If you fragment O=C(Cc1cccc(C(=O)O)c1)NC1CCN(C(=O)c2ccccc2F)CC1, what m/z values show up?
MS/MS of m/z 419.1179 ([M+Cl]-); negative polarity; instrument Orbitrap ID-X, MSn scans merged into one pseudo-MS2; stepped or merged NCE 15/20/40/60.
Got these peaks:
- intense [above 30% of base peak]: 91.055 [C7H7-] 135.045 [C8H7O2-] 383.141 [C21H20FN2O4-]
- moderate [5-30%]: 145.040
- faint [below 5%]: 117.034 [C8H5O-] 201.103 [C12H13N2O-] 339.151 [C20H20FN2O2-]
